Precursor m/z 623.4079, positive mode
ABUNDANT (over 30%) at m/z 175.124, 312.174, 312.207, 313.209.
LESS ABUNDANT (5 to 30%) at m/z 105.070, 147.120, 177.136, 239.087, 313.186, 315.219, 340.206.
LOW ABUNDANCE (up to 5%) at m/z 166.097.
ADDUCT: [2M+H]+
FORMULA: C19H25N3O
PRECURSOR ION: C38H51N6O2+
FRAGMENTS: 312.207 C19H26N3O+, 166.097 C8H12N3O+, 105.070 C8H9+
SMILES: CC(C)Cc1ccccc1CNC(=O)c1cc(C2CC2)n(C)n1
INSTRUMENT: Bruker timsTOF Pro 2
COLLISION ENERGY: 20/40/60 eV combined
CCS: 253.4
